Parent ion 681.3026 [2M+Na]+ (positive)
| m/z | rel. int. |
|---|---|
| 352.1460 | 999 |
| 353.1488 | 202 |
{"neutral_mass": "329.1562", "formula": "C18H23N3OS", "instrument": "Bruker timsTOF Pro 2", "collision_energy": "stepped 20/40/60 eV", "ccs": "259.3"}
